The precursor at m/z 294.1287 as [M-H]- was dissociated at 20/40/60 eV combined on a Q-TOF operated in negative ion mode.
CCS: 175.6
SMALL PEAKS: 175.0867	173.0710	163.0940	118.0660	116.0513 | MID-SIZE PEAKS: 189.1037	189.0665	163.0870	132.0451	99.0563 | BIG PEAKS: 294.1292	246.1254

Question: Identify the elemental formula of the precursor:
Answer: C14H20N3O2S-
Question: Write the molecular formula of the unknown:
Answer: C14H21N3O2S
Question: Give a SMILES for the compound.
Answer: CNC(=O)c1ccc(C)c(NC(=O)C(N)CCSC)c1
